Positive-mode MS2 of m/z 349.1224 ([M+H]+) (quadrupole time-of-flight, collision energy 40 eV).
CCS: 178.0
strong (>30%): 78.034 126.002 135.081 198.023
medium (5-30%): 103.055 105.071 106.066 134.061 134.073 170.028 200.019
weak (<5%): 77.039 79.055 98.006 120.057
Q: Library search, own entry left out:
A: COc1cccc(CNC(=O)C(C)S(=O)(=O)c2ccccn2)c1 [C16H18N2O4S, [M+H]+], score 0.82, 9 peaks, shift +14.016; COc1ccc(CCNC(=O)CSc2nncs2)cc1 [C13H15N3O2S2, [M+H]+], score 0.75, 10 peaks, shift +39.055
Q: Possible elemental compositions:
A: C25H16O2 (+0.3 ppm), C17H18ClFN4O (-0.6 ppm), C17H20N2O4S (+2.1 ppm), C13H26ClFO5S (-6.4 ppm); 93 CHNOPSFCl formulas within 10 ppm
Q: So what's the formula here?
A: C17H20N2O4S
Q: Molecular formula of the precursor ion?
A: C17H21N2O4S+
Q: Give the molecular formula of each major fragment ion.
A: 198.023 C8H8NO3S+, 135.081 C9H11O+, 78.034 C5H4N+
Q: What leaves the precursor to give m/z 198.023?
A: C9H13NO
Q: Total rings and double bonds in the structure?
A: 9
Q: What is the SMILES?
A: C(=O)(NCCc1ccc(OC)cc1)C(C)S(=O)(=O)c1ccccn1
